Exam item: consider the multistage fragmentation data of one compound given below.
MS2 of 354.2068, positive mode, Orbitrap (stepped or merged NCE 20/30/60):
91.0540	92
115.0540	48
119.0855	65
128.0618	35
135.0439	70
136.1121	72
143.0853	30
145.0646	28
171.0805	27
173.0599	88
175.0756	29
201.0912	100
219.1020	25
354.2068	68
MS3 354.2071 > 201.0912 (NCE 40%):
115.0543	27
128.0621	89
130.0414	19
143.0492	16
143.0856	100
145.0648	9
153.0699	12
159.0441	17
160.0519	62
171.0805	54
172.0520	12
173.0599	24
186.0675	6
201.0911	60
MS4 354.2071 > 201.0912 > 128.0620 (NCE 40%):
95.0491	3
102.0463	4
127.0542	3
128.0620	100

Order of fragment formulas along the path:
C22H28NO3+ -(C9H15NO)-> C13H13O2+ -(C3H5O2)-> C10H8+
Question: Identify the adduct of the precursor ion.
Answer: [M+H]+
Question: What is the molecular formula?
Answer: C22H27NO3
Question: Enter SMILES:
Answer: CC(CNCC1(c2ccc3c(c2)OCO3)CCOCC1)c1ccccc1
